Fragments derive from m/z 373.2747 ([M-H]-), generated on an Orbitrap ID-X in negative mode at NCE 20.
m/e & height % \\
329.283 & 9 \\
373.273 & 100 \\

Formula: C24H38O3
Np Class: Polyketides; Aromatic polyketides; Catechols with side chains
Smiles: CCCCCCC=CCCCCCCCCCc1cccc(O)c1C(=O)O
Name: Ginkgolic acid C17:1
Main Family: Ginkgoaceae
